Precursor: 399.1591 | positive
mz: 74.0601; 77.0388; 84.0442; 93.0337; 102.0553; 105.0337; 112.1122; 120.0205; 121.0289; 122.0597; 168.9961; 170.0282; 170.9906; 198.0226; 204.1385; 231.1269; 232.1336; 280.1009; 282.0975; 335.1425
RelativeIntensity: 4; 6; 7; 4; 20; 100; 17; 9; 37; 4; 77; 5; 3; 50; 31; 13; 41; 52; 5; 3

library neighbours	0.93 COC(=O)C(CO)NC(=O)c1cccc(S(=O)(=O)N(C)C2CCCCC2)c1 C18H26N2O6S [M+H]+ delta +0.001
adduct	[M+H]+
candidate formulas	C18H26N2O6S (+1.7 ppm), C15H23F4N4O2P (+5.9 ppm), C14H20ClFN10O (+6.1 ppm); 136 CHNOPSFCl formulas within 10 ppm
formula	C18H26N2O6S
diagnostic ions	105.0337 = benzoyl, 77.0388 = phenyl
smiles	CC(O)C(NC(=O)c1cccc(S(=O)(=O)N(C)C2CCCCC2)c1)C(=O)O
instrument	Bruker timsTOF Pro 2
collision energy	40 eV
ccs	201.8
